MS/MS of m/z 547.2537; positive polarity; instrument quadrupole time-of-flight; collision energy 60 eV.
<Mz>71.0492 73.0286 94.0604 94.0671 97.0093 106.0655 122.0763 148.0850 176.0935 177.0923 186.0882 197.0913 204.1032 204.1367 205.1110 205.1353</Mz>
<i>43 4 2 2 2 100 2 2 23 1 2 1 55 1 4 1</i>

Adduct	[2M+H]+
Neutral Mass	273.1226
Formula	C13H15N5O2
Groups	amide; benzene ring
Smiles	O=C(Nc1ccc(Cc2nnn[nH]2)cc1)C1CCCO1
Name	N-{4-[(1H-1,2,3,4-tetrazol-5-yl)methyl]phenyl}oxolane-2-carboxamide
